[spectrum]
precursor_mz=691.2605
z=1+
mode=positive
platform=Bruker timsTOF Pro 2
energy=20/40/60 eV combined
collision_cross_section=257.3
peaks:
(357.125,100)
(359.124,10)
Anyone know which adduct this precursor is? [2M+Na]+. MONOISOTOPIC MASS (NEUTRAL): 334.1351. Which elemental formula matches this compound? C17H22N2O3S. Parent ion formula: C34H44N4NaO6S2+.
